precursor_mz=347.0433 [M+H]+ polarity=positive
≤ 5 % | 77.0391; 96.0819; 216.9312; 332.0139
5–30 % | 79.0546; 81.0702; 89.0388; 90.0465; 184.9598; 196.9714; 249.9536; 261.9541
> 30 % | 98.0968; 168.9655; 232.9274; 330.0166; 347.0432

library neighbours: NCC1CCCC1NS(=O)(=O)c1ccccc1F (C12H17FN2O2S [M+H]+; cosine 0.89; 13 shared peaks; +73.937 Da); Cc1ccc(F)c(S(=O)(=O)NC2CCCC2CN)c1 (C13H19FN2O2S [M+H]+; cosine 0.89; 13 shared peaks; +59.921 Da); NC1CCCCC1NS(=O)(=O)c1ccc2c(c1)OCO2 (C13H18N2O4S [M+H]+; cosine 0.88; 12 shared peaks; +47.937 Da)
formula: C13H19BrN2O2S
rdbe: 5
smiles: Cc1ccc(S(=O)(=O)NC2CCCCC2N)c(Br)c1
name: N-[(1R,2R)-2-aminocyclohexyl]-2-bromo-4-methylbenzene-1-sulfonamide
instrument: Bruker timsTOF Pro 2
collision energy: 20/40/60 eV combined
ccs: 170.5
